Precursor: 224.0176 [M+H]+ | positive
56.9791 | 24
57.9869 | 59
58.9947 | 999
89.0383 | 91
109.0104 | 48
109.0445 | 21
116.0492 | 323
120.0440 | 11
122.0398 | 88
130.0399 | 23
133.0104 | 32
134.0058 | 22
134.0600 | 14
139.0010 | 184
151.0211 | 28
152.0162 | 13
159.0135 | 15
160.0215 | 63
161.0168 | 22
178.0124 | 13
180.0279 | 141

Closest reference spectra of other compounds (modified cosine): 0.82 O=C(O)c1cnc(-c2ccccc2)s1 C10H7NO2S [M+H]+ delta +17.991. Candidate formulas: C10H6FNO2S (0.0 ppm), C5H7ClFN5S (+3.8 ppm), C5H9F4NS2 (-4.2 ppm), C7H4F3NO4 (+4.8 ppm). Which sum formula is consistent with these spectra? C10H6FNO2S. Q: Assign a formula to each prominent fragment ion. 180.0279 C9H7FNS+; 160.0215 C9H6NS+. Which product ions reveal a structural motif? 109.0445 = fluorobenzyl. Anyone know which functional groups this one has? carboxylic acid, benzene ring, thiazole, aryl fluoride. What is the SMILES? O=C(O)c1cnc(-c2ccccc2F)s1. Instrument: Orbitrap ID-X. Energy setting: 60% (normalized).
